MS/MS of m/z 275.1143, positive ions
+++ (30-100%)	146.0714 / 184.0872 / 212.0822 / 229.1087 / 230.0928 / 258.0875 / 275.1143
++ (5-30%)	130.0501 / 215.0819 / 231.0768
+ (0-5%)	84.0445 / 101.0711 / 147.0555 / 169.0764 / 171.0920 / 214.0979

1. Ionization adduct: [M+H]+
2. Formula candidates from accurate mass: C6H20ClN6O2P (-1.3 ppm), C13H14N4O3 (+1.6 ppm), C9H19FO8 (+2.3 ppm), C11H16F2N4S (+2.4 ppm), C10H18ClF3N2O (+3.8 ppm); 14 CHNOPSFCl formulas within 5 ppm
3. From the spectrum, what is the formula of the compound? C13H14N4O3
4. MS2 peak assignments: 258.0875 C13H12N3O3+, 229.1087 C12H13N4O+, 146.0714 C8H8N3+
5. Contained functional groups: carboxylic acid, amide, benzene ring, pyrimidine
6. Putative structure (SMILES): NC(=O)CCC(Nc1ncnc2ccccc12)C(=O)O
7. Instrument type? Orbitrap ID-X
8. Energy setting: NCE 30%
